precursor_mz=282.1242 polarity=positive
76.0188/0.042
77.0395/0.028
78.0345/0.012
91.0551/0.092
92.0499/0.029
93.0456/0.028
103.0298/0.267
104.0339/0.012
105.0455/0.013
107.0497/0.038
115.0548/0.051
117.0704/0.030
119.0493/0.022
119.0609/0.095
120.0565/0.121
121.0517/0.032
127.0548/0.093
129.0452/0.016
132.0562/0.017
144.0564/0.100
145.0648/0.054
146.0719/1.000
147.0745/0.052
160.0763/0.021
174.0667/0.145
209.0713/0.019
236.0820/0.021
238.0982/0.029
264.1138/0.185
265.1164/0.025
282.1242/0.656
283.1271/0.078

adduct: [M+H]+
neutral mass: 281.1164
candidate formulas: C16H15N3O2 (+1.8 ppm), C8H19N5O4S (+4.1 ppm), C15H20ClNO2 (-4.7 ppm); 21 CHNOPSFCl formulas within 10 ppm
formula: C16H15N3O2
precursor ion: C16H16N3O2+
rdbe: 11
smiles: C1(c2cccc(O)c2)CN(c2cccc(C#N)n2)CCO1
name: 6-[2-(3-hydroxyphenyl)morpholin-4-yl]pyridine-2-carbonitrile
instrument: Bruker timsTOF Pro 2
collision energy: 20/40/60 eV combined
ccs: 161.6
